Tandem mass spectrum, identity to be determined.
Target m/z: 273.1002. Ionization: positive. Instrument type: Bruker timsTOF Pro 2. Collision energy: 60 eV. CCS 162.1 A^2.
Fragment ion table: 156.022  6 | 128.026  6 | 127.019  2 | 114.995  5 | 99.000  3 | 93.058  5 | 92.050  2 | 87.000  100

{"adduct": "[M+H]+", "neutral_mass": "272.0928", "precursor_ion": "C12H18ClN2O3+", "fragments": "156.022 C7H7ClNO+, 128.026 C6H7ClN+, 93.058 C6H7N+", "formula": "C12H17ClN2O3", "rdbe": "5", "groups": "alcohol, methoxy, tertiary amine, pyridine, pyrrolidine, aryl chloride", "smiles": "COc1ncc(CN2CC(O)CC2CO)cc1Cl"}
